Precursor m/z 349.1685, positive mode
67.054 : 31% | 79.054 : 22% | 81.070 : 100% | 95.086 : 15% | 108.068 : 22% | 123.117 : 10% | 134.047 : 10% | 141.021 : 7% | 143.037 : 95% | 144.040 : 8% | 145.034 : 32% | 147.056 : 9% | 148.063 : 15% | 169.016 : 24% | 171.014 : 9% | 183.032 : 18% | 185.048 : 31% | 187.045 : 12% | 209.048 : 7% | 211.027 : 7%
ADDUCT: [M+H]+
CANDIDATE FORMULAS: C19H25ClN2O2 (+2.2 ppm), C17H30ClO3P (-2.5 ppm), C15H18F2N8 (-2.9 ppm), C16H29ClN2O2S (-7.5 ppm); 59 CHNOPSFCl formulas within 10 ppm
FORMULA: C19H25ClN2O2
SMILES: N(C(C)=O)c1cc(NC(=O)CC(C2CCC2)C2CCC2)ccc1Cl
INSTRUMENT: Bruker timsTOF Pro 2
COLLISION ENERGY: 40 eV
CCS: 187.9
